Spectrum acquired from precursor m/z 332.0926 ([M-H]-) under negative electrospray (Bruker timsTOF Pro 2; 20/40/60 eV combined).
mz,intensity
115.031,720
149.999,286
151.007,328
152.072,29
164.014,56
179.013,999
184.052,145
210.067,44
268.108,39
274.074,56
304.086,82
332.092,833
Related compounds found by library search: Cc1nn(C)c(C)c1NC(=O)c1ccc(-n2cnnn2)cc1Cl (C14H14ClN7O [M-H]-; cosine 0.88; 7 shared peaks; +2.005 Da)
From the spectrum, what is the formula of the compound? C15H16ClN5O2
What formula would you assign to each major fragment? 179.013 C7H4ClN4-
Structure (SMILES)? CC1(C)OCC2CC21NC(=O)c1ccc(-n2cnnn2)cc1Cl
